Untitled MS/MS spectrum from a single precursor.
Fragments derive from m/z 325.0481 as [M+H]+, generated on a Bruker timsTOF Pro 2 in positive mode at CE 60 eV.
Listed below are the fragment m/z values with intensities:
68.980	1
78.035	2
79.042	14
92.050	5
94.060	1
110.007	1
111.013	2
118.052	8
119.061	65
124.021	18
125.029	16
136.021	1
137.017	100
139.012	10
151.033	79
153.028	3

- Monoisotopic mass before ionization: 324.0402
- PRECURSOR_FORMULA: C14H14FN2O2S2+
- Fragmentation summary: 137.017 C6H5N2S+; 125.029 C6H7NS+; 124.021 C6H6NS+; 119.061 C7H7N2+; 79.042 C5H5N+
- Give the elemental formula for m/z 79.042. C5H5N+
- Precursor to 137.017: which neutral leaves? C8H9FO2S
- Which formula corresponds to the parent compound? C14H13FN2O2S2
- Unsaturation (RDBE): 9
- Substructures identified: sulfonamide, thioether, benzene ring, pyridine, aryl fluoride
- Suggested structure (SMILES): c1cncc2c1SCCN2S(=O)(=O)c1ccc(C)c(F)c1
- Compound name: 4-(3-fluoro-4-methylbenzenesulfonyl)-2H,3H,4H-pyrido[4,3-b][1,4]thiazine
